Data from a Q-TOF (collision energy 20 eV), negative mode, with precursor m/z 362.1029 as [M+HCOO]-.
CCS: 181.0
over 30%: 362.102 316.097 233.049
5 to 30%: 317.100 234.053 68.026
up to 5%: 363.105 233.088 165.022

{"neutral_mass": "317.1043", "candidate_formulas": "C15H16ClN5O (+1.1 ppm), C13H21ClN3O2P (-4.1 ppm), C16H11N7O (+6.9 ppm), C12H16FN3O6 (+7.5 ppm), C10H18F3N3O3S (+8.2 ppm); 56 CHNOPSFCl formulas within 10 ppm", "formula": "C15H16ClN5O", "fragments": "316.097 C15H15ClN5O-; 233.049 C12H10ClN2O-; 68.026 C2H2N3-", "groups": "alcohol; aniline nitrogen; nitrile; benzene ring; piperidine; aryl chloride", "smiles": "N#Cc1ccc(N2CCCC(O)(Cn3ccnn3)C2)cc1Cl"}
